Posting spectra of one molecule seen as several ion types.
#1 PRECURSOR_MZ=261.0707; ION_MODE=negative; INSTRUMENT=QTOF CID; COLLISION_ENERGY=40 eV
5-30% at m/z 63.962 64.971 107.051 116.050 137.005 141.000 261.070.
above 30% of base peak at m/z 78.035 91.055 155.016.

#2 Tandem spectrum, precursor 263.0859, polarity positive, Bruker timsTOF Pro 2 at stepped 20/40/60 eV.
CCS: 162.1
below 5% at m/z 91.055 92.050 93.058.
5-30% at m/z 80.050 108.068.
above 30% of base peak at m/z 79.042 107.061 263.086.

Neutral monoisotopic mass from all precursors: 262.0780 from 261.0707 as [M-H]-, 262.0786 from 263.0859 as [M+H]+.
FORMULA: C13H14N2O2S
FRAGMENTS: from the [M+H]+ precursor, 108.068 C6H8N2+; 107.061 C6H7N2+; 92.050 C6H6N+; 80.050 C5H6N+; 79.042 C5H5N+
SMILES: Cc1ccccc1S(=O)(=O)NCc1cccnc1
